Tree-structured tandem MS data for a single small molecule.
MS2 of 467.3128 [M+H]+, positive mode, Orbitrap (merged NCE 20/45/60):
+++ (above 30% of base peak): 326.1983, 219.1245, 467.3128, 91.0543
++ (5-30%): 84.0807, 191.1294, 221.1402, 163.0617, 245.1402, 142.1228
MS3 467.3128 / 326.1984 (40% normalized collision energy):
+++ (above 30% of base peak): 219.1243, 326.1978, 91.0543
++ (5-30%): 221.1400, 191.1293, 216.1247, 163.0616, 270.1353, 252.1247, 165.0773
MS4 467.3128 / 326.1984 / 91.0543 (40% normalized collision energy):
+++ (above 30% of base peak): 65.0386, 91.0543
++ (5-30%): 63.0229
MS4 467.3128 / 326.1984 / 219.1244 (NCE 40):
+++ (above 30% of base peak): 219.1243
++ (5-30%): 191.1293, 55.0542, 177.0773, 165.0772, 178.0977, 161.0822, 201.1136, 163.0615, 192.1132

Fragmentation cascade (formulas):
C26H39N6O2+, minus C8H15NO gives C18H24N5O+, minus C11H17N5O gives C7H7+
C26H39N6O2+, minus C8H15NO gives C18H24N5O+, minus C7H9N gives C11H15N4O+
Anyone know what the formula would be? C26H38N6O2
Connectivity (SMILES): CC(C)CNc1nc(N2CCN(CC3CCCOC3)CC2)ncc1C(=O)NCc1ccccc1
